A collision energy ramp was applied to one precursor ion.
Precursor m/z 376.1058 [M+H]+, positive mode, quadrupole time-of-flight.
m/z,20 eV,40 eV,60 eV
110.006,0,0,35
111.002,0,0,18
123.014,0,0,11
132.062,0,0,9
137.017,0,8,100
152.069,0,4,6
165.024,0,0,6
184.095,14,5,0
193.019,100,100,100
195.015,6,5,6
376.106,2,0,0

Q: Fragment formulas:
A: 184.095 C7H13F3NO+
Q: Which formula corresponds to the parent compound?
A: C14H16F3N5O2S
Q: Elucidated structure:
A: COC1(C(F)(F)F)CCN(C(=O)Nc2c[nH]nc2-c2nccs2)CC1
Q: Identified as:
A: 4-methoxy-N-[3-(1,3-thiazol-2-yl)-1H-pyrazol-4-yl]-4-(trifluoromethyl)piperidine-1-carboxamide
